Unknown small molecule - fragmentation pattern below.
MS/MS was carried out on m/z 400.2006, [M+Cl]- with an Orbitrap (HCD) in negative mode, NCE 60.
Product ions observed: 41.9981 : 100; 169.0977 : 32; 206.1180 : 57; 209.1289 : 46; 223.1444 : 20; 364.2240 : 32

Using [M+Cl]-, the arithmetic 400.2006 - 34.9694 gives 365.2312 Da for M.
Tolerance 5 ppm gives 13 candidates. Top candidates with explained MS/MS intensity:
C19H31N3O4 -0.7 ppm, 100%
C14H32ClN7O2 +1.6 ppm, 100%
C13H32N7O3P +2.1 ppm, 100%
C12H31N9O2S -2.6 ppm, 100%
Tie-break: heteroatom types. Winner C19H31N3O4 (-0.7 ppm, RDBE 6); runner-up C14H32ClN7O2 needs more element kinds.
Taking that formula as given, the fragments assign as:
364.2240 C19H30N3O4-, loss of hydrogen chloride (ClH)
223.1444 C12H19N2O2-, loss of C7H12ClNO2
209.1289 C11H17N2O2-, loss of C8H14ClNO2
206.1180 C12H16NO2-, loss of C7H15ClN2O2
169.0977 C8H13N2O2-, loss of C11H18ClNO2
41.9981 CNO-, loss of C18H31ClN2O3; cyanate
Structural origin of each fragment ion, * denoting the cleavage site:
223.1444 *CN1C(=O)NC2(CC(C)CC(C)(C)C2)C1=O
209.1289 *N1C(=O)NC2(CC(C)CC(C)(C)C2)C1=O
169.0977 *N(*)CC(=O)NC(C)(CO)C1CC1
The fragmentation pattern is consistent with CC1CC(C)(C)CC2(C1)NC(=O)N(CC(=O)NC(C)(CO)C1CC1)C2=O, formula C19H31N3O4.
